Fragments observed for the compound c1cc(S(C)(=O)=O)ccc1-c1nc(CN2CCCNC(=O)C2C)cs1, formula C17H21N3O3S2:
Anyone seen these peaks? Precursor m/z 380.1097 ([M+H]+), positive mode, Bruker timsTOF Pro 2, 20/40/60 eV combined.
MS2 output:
s above 30% of base peak: m/z 352.1150 [C16H22N3O2S2+], 295.0577 [C13H15N2O2S2+], 252.0155 [C11H10NO2S2+]
m 5-30%: m/z 380.1110 [C17H22N3O3S2+], 309.0732 [C14H17N2O2S2+], 281.0421 [C12H13N2O2S2+], 182.0277, 84.0819 [C5H10N+]
w below 5%: m/z 70.9962
